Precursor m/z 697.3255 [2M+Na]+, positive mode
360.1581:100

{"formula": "C21H23NO3", "rdbe": "11", "instrument": "Bruker timsTOF Pro 2", "collision_energy": "60 eV", "ccs": "258.2"}
